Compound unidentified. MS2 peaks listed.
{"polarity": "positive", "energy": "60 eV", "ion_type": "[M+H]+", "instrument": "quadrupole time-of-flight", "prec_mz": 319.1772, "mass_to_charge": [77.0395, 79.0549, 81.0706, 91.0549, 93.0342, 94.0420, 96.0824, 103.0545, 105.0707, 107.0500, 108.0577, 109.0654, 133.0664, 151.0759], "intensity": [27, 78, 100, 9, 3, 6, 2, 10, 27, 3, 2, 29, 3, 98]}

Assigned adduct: [M+H]+. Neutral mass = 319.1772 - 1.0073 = 318.1699 Da.
Exam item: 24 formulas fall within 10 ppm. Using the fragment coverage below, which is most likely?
C9H22N10OS +0.1 ppm, 100%
C16H22N4O3 +2.3 ppm, 100%
C10H23N8O2P +5.5 ppm, 100%
C9H19FN10O2 +7.2 ppm, 100%
C11H20F2N8O -9.1 ppm, 100%
Tied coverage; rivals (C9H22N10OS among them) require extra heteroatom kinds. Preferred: C16H22N4O3, +2.3 ppm, RDBE 8.
Fragment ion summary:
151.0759 C9H11O2+, loss of C7H12N4O
133.0664 C9H9O+, loss of C7H14N4O2
109.0654 C7H9O+, loss of C9H14N4O2
105.0707 C8H9+, loss of C8H14N4O3
103.0545 C8H7+, loss of C8H16N4O3
91.0549 C7H7+, loss of C9H16N4O3
81.0706 C6H9+, loss of C10H14N4O3
79.0549 C6H7+, loss of C10H16N4O3
77.0395 C6H5+, loss of C10H18N4O3
The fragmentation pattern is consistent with c1(C)oc(C(C)C)cc1C(=O)N1CCOC(Cn2ccnn2)C1, formula C16H22N4O3.
Why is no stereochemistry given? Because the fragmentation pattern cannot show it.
